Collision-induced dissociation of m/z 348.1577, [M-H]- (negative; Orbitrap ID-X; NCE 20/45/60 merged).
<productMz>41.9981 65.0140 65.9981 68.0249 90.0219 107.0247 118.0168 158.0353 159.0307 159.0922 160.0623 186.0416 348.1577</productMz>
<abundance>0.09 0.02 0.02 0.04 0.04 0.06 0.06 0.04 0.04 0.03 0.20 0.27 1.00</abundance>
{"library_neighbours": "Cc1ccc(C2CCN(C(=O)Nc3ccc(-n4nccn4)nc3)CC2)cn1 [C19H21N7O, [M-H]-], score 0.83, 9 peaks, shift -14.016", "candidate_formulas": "C18H19N7O (-0.4 ppm), C16H29FNO2PS (+2.6 ppm), C15H20FN7O2 (-3.7 ppm); 23 CHNOPSFCl formulas within 5 ppm", "formula": "C18H19N7O", "rdbe": "13", "smiles": "O=C(Nc1ccc(-n2nccn2)nc1)N1CCC(c2cccnc2)CC1"}
